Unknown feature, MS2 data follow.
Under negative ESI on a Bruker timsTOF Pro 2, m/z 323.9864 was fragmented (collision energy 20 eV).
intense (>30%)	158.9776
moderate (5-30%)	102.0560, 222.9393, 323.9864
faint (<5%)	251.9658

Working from [M-H]-: M = 323.9864 + 1.0073 = 324.9937 Da.
Exam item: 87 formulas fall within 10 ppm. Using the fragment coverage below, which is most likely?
C10H7N5O4S2 -0.8 ppm, 100%
C11H13Cl2NO4S -1.7 ppm, 100%
C9H7Cl2F2N5O2 -2.5 ppm, 100%
C9H11NO8S2 +3.3 ppm, 100%
Candidates C11H13Cl2NO4S and C10H7N5O4S2 explain the spectrum equally; C11H13Cl2NO4S is correct (-1.7 ppm, RDBE 5).
The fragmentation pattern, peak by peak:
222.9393 C7H5Cl2O2S-, loss of C4H7NO2
158.9776 C7H5Cl2-, loss of C4H7NO4S
102.0560 C4H8NO2-, loss of C7H4Cl2O2S
Formula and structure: C11H13Cl2NO4S; CC(C(=O)O)N(C)S(=O)(=O)Cc1c(Cl)cccc1Cl
